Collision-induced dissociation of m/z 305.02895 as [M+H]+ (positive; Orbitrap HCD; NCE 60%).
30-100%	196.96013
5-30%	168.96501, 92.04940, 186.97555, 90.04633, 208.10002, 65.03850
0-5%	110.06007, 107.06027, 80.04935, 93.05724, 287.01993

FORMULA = C14H13BrN2O
SMILES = Cc1ccc(C(=O)NCc2cccnc2)cc1Br
